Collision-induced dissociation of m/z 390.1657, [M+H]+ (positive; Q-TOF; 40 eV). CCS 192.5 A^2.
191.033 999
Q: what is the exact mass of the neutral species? 389.1573. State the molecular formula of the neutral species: C20H24FN3O2S. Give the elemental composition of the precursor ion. C20H25FN3O2S+. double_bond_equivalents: 10. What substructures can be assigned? amide; tertiary amine; benzene ring; piperazine; thiophene; aryl fluoride. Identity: N-[3-(4-{[5-(3-fluorophenyl)thiophen-2-yl]methyl}piperazin-1-yl)-3-oxopropyl]acetamide. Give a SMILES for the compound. CC(=O)NCCC(=O)N1CCN(Cc2ccc(-c3cccc(F)c3)s2)CC1.
